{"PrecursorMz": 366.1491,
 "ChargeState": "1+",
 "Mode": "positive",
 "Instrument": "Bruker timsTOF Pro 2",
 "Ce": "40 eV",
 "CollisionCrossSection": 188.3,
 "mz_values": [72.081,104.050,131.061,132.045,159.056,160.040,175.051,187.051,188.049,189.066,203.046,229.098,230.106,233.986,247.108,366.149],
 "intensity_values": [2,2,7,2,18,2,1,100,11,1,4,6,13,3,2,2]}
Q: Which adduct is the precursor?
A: [M+H]+
Q: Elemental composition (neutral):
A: C17H23N3O4S
Q: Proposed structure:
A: CCN(CC)S(=O)(=O)c1ccc2nc(O)cc(C(=O)NC(C)C)c2c1
